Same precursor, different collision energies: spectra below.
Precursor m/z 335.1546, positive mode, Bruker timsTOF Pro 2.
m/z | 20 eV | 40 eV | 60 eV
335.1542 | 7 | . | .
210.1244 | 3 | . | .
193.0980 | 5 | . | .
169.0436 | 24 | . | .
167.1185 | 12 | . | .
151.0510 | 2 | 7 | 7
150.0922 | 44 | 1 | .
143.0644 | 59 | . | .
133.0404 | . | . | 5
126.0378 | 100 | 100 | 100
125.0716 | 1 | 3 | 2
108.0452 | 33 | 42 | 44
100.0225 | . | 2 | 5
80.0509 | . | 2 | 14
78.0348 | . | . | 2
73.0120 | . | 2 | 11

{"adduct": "[M+H]+", "formula": "C16H22N4O2S", "smiles": "CCCOc1ccc(CNC(=O)NC(C)c2nc(C)cs2)cn1", "name": "3-[1-(4-methyl-1,3-thiazol-2-yl)ethyl]-1-[(6-propoxypyridin-3-yl)methyl]urea"}
